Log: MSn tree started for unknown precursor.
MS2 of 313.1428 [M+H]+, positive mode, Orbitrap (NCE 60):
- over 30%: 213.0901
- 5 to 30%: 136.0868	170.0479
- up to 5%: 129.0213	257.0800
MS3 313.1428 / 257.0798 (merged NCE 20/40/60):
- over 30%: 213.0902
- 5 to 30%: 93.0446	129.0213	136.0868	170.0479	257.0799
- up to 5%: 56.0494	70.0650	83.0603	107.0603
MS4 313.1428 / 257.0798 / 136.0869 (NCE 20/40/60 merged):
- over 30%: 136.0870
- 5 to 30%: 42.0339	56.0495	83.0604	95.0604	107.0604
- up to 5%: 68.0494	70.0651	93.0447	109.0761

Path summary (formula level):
C14H22ClN4O2+, minus C4H8 gives C10H14ClN4O2+, minus C3H4ClNO2 gives C7H10N3+
1. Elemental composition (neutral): C14H21ClN4O2
2. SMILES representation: Cc1nc(Cl)cc(N2CCN(C(=O)OC(C)(C)C)CC2)n1
